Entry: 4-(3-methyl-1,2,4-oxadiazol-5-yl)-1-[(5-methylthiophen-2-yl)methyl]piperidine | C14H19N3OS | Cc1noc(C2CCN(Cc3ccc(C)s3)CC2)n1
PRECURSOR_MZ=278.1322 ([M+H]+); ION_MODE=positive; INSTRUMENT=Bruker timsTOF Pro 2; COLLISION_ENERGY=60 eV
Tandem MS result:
{"ms2": {"111.027": 100, "77.039": 34, "78.046": 24, "67.054": 12, "85.010": 4, "65.039": 2}}
Collision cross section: 162.3
